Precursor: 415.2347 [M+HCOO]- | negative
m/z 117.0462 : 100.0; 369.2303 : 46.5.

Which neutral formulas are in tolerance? C21H30N4O2 (-1.0 ppm), C15H36Cl2N6 (-3.7 ppm), C16H36ClFN4S (+8.6 ppm), C24H34OS (+9.3 ppm), C16H30N6O4 (+9.8 ppm); 35 CHNOPSFCl formulas within 10 ppm
What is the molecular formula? C21H30N4O2
Functional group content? amide; tertiary amine; benzene ring; morpholine; imidazole
Inferred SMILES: O=C(CCn1cnc2ccccc21)NCC1(N2CCOCC2)CCCCC1
Instrument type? Bruker timsTOF Pro 2
Energy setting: 40 eV
CCS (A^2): 204.0
